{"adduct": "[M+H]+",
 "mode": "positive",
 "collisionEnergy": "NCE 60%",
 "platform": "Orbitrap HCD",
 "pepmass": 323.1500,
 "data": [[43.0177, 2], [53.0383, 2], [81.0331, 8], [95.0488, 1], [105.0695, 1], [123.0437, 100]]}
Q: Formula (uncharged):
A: C18H18N4O2
Q: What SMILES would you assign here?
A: Cc1cc(C(=O)N2CC(n3cc(-c4ccccc4)nn3)C2)c(C)o1
